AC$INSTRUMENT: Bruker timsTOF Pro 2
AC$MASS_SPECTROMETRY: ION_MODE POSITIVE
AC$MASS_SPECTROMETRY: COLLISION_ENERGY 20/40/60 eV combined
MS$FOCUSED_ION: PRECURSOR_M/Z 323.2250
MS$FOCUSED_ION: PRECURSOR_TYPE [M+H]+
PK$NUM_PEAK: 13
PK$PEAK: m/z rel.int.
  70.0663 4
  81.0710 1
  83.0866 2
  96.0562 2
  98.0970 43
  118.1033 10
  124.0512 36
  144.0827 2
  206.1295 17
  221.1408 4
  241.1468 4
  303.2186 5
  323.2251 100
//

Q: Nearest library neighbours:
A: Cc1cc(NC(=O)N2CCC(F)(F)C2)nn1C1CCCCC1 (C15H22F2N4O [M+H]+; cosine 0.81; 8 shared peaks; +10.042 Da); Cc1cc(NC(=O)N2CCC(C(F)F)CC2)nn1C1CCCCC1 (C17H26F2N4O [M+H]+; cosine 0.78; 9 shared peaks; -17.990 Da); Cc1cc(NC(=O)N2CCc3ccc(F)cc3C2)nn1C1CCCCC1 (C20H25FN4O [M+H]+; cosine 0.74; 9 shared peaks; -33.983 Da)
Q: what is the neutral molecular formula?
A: C17H27FN4O
Q: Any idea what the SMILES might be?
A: Cc1cc(NC(=O)N2CCCC(C)(F)C2)nn1C1CCCCC1
